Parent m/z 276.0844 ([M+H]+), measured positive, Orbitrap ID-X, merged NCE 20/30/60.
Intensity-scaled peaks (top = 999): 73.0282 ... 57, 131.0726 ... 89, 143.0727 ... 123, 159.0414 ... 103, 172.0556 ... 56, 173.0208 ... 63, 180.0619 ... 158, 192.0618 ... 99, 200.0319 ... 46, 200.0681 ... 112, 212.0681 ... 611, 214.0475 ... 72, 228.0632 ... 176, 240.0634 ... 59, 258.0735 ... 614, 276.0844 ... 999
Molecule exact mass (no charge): 275.0769. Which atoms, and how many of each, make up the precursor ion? C12H13F3NO3+. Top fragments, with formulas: 258.0735 C12H11F3NO2+, 228.0632 C11H9F3NO+, 212.0681 C11H9F3N+. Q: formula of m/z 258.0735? C12H11F3NO2+. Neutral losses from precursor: H2O (water) to 258.0735. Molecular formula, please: C12H12F3NO3. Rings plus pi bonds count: 6. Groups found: carboxylic acid; aniline nitrogen; benzene ring; morpholine; trifluoromethyl. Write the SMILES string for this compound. O=C(O)c1cc(C(F)(F)F)ccc1N1CCOCC1.
